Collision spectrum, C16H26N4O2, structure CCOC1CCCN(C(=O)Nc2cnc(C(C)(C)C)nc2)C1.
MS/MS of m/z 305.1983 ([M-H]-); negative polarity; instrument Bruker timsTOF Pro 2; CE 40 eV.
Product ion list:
intense (>30%) | 150.104 [C8H12N3-] / 176.084 [C9H10N3O-] / 259.156 [C14H19N4O-]
moderate (5-30%) | 82.066 [C5H8N-] / 135.080 / 160.052 [C8H6N3O-] / 161.060
faint (<5%) | 135.093 [C8H11N2-] / 205.110 [C10H13N4O-] / 305.200 [C16H25N4O2-]
Ion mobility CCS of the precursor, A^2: 186.3
